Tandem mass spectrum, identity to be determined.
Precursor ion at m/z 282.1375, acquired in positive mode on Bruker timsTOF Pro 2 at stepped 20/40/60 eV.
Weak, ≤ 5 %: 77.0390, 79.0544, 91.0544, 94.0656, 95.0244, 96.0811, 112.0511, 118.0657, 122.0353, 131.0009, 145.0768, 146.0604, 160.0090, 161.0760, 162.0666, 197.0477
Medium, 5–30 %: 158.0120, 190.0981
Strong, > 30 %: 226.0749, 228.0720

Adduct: [M+H]+
Characteristic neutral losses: C4H8 (butene) to 226.0749
Q: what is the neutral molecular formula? C14H20ClN3O
What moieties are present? aniline nitrogen, aryl chloride
Suggested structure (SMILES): C=C1CCN(c2cnn(C(C)(C)C)c(=O)c2Cl)CC1
